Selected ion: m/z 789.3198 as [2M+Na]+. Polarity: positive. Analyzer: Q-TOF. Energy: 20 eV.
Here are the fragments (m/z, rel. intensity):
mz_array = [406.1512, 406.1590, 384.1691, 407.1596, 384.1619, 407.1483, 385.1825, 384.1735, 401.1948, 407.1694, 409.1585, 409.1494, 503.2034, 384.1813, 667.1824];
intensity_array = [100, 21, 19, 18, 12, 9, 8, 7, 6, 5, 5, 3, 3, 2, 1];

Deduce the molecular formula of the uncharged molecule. C24H21N3O2
